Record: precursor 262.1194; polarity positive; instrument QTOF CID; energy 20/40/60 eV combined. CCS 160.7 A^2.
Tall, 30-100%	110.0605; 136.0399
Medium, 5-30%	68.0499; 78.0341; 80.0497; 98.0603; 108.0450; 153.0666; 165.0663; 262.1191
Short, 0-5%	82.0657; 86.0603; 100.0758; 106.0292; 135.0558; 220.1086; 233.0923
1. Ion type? [M+H]+
2. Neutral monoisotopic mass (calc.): 261.1113
3. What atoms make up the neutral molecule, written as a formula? C13H15N3O3
4. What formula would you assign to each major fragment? 136.0399 C7H6NO2+, 110.0605 C6H8NO+, 78.0341 C5H4N+
5. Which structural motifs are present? amide; methoxy; pyridine
6. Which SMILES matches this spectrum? COc1ncccc1C(=O)NCc1c(C)noc1C
